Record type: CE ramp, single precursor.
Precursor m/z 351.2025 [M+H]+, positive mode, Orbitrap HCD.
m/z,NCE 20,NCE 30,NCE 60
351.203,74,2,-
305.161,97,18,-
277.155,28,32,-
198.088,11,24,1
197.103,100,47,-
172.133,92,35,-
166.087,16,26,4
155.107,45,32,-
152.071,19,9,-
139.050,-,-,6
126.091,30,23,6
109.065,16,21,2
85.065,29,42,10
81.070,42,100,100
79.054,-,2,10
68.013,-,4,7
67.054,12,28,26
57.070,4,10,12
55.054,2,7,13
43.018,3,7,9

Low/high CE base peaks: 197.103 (C8H13N4O2+) / 81.070 (C6H9+).
formula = C17H26N4O4
smiles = C1CC(NC(=O)c2cn(C3CCOCC3)nn2)CCC1C(=O)OCC
